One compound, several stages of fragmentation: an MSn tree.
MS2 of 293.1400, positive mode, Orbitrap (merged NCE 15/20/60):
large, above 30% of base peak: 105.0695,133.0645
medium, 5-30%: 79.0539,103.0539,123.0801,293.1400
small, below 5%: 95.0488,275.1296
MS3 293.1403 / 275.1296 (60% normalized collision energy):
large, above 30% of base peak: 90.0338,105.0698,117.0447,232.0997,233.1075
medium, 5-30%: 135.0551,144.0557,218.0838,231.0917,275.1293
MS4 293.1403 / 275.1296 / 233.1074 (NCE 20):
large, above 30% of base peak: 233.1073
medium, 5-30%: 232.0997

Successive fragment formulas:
C17H17N4O+, minus H2O gives C17H15N4+, minus CH2N2 gives C16H13N2+
ADDUCT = [M+H]+
FORMULA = C17H16N4O
SMILES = Cc1cc(C)cc(C(=O)Nc2ccccc2-c2ncn[nH]2)c1
